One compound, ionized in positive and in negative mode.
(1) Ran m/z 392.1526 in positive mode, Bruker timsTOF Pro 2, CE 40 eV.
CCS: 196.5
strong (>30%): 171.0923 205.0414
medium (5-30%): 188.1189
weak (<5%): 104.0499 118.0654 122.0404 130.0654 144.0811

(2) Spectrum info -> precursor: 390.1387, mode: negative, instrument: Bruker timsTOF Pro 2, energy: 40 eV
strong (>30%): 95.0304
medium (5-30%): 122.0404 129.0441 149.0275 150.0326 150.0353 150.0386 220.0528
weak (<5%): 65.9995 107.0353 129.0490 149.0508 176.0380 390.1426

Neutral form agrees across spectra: 391.1453 from 392.1526 as [M+H]+, 391.1460 from 390.1387 as [M-H]-.
1. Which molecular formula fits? C21H18FN5O2
2. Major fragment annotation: from the [M-H]- precursor, 150.0326 C6H4N3O2-, 95.0304 C6H4F-
3. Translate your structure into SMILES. O=C(NCCc1ccn(-c2ccccc2)n1)c1nn(-c2ccc(F)cc2)cc1O
